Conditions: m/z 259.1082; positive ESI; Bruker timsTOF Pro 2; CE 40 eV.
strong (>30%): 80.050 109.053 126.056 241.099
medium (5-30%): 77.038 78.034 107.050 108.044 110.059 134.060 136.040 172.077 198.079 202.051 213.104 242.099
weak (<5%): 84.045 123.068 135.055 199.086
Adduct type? [M+H]+
Formula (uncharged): C14H14N2O3
Structure, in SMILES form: Cc1cccc(NC(=O)c2ccn(C)c(=O)c2)c1O
